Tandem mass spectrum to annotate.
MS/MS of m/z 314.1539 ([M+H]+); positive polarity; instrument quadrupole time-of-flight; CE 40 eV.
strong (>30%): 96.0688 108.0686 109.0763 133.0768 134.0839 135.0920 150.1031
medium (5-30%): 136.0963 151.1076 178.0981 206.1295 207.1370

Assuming [M+H]+, what neutral mass results? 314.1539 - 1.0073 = 313.1466 Da.
Formula: C14H23N3O3S, +2.0 ppm, RDBE 5 (one of 33 candidates at 10 ppm).
Here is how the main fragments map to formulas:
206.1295 C11H16N3O+, loss of C3H8O2S
178.0981 C9H12N3O+, loss of C5H12O2S
150.1031 C8H12N3+, loss of C6H12O3S
135.0920 C8H11N2+, loss of C6H13NO3S
134.0839 C8H10N2+, loss of C6H14NO3S
133.0768 C8H9N2+, loss of C6H15NO3S
109.0763 C6H9N2+, loss of C8H15NO3S
108.0686 C6H8N2+, loss of C8H16NO3S
96.0688 C5H8N2+, loss of C9H16NO3S
Explained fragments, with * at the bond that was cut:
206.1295 *C(C)C(=O)NC1CCc2nc(C)cn2C1
178.0981 *C(=O)NC1CCc2nc(C)cn2C1
150.1031 *NC1CCc2nc(C)cn2C1
135.0920 *C1CCc2nc(C)cn2C1
Annotation: CCCS(=O)(=O)C(C)C(=O)NC1CCc2nc(C)cn2C1, C14H23N3O3S
